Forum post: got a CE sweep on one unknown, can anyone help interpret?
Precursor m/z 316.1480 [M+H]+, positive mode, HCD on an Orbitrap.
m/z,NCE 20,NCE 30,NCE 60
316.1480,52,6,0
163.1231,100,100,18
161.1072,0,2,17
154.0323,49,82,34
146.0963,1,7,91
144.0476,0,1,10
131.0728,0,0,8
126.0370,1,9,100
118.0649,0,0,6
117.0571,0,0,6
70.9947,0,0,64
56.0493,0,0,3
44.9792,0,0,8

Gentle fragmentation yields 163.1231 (C10H15N2+) as the main ion, while stronger fragmentation makes 126.0370 (C6H8NS+) the main ion.
{"formula": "C17H21N3OS", "smiles": "CCc1nc(CC(=O)N2CCC(c3ccccn3)CC2)cs1"}
